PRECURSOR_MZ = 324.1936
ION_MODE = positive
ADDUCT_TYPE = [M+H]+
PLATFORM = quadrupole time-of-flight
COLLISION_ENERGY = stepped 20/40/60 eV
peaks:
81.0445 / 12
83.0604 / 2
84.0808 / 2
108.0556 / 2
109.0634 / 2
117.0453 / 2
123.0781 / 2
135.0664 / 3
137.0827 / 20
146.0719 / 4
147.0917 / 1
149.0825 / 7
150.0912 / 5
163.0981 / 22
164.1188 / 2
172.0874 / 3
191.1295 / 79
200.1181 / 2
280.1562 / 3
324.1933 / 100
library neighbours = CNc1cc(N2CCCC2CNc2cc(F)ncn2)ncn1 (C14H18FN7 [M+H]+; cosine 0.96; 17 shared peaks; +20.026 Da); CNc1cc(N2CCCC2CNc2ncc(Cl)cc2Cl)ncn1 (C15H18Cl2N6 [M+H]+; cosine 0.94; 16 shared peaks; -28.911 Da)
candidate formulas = C17H21N7 (+1.5 ppm), C9H22F5N7 (+2.0 ppm), C14H22FN7O (-2.1 ppm); 25 CHNOPSFCl formulas within 10 ppm
formula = C17H21N7
smiles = CNc1cc(N2CCCC2CNc2cccc(CC#N)n2)ncn1
name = 2-{6-[({1-[6-(methylamino)pyrimidin-4-yl]pyrrolidin-2-yl}methyl)amino]pyridin-2-yl}acetonitrile
